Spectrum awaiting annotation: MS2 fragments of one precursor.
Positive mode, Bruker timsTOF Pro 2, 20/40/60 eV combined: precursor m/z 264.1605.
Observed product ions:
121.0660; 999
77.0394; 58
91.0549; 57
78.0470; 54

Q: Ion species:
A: [M+H]+
Q: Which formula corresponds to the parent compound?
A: C15H21NO3
Q: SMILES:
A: COc1ccc(CN(C)C(=O)C2OCCC2C)cc1
Q: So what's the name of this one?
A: (2S,3R)-N-[(4-methoxyphenyl)methyl]-N,3-dimethyloxolane-2-carboxamide
